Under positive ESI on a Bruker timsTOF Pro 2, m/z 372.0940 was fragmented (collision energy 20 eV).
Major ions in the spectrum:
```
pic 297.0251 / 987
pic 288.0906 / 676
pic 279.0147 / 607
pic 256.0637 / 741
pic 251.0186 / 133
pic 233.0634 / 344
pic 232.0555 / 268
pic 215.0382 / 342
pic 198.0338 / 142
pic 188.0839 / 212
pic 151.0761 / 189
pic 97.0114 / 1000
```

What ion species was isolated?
[M+H]+
What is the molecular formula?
C16H21NO5S2
Identify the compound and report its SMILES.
COCCN(Cc1cccs1)S(=O)(=O)c1ccc(OC)c(OC)c1
